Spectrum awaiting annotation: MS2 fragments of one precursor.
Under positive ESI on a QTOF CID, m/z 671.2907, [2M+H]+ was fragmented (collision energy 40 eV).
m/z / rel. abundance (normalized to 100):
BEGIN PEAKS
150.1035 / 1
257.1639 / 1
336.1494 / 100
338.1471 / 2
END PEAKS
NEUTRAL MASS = 335.1416
PRECURSOR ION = C30H43N10O4S2+
FORMULA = C15H21N5O2S
RDBE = 8
GROUPS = sulfone, pyridine, piperidine
SMILES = n1cn(C)c(CC2CCN(c3ccc(S(C)(=O)=O)cn3)CC2)n1
